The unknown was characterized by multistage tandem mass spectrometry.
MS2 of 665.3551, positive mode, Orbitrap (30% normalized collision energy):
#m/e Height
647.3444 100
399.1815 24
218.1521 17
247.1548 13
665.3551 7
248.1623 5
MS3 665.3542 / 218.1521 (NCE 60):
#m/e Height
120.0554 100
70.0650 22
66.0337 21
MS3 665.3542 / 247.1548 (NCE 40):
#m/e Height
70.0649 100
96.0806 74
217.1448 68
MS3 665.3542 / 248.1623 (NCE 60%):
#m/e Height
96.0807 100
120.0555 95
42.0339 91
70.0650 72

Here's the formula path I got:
C37H45N8O4+, minus C25H27N4O4 gives C12H18N4+
C37H45N8O4+, minus C24H26N4O3 gives C13H19N4O+
- Which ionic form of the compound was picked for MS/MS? [M+H]+
- Anyone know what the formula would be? C37H44N8O4
- What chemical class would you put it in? Diazinanes / Piperazines
- Resolved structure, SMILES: CC1CN(C2COC2)CCN1c1ccc(Nc2cc(-c3ccnc(N4CCn5c(cc6c5CC(C)(C)C6)C4=O)c3CO)cn(C)c2=O)nc1
- Library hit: Fenebrutinib
